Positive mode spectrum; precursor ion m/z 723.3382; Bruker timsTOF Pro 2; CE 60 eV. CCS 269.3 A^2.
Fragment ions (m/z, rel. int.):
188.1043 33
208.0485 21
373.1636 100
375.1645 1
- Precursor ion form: [2M+Na]+
- Formula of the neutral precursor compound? C20H22N4O2
- Functional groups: urea; benzene ring; piperidine; furan; pyrazole
- Elucidated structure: CC1CCN(C(=O)Nc2ccn(-c3ccccc3)n2)C(c2ccco2)C1
